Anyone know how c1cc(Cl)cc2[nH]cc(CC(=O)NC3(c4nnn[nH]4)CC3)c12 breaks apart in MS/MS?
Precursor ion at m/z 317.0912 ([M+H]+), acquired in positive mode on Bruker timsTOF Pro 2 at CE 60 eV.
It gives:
strong (>30%): 128.050 [C9H6N+] 164.027 [C9H7ClN+]
medium (5-30%): 101.039 [C8H5+] 102.047 129.057 [C9H7N+]
weak (<5%): 77.040 [C6H5+]
Ion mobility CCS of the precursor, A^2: 173.0
